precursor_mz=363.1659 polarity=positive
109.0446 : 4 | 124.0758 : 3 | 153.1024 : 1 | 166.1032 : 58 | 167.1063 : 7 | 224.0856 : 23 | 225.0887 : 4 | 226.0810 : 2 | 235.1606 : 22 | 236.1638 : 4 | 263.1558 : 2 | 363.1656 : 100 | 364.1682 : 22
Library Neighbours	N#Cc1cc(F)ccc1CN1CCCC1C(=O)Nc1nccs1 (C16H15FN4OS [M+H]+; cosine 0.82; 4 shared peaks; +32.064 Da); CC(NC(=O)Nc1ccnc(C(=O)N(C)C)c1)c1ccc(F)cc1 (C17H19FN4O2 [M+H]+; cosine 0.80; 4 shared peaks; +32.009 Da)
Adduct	[M+H]+
Formula	C18H23FN4OS
Fragments	235.1606 C14H20FN2+; 224.0856 C10H14N3OS+; 166.1032 C10H13FN+
Diagnostic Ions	109.0446 = fluorobenzyl
Smiles	CN(CCN1CCCC1C(=O)Nc1nccs1)Cc1ccc(F)cc1
Instrument	Bruker timsTOF Pro 2
Collision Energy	20 eV
Ccs	182.3
